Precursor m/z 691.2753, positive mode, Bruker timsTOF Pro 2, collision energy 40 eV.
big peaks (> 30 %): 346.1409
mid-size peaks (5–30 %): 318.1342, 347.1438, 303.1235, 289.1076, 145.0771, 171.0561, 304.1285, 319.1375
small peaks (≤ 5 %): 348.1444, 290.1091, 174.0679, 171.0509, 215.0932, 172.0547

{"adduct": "[2M+H]+", "formula": "C18H15N7O", "fragments": "346.1409 C18H16N7O+, 171.0561 C10H7N2O+, 145.0771 C9H9N2+", "smiles": "Cn1nnnc1-c1cccc(NC(=O)c2cnn(-c3ccccc3)c2)c1"}
